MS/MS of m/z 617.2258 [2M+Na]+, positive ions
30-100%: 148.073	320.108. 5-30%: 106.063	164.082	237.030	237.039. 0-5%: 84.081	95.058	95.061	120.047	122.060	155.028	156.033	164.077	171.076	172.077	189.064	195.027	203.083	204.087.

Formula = C15H17F2NO3
Diagnostic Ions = 84.081 = tetrahydropyridinium (piperidine type)
Rdbe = 7
Smiles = C(C(=O)O)C1CCCCN1C(=O)c1ccc(C(F)F)cc1
Instrument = Bruker timsTOF Pro 2
Collision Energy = 60 eV
Ccs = 238.5
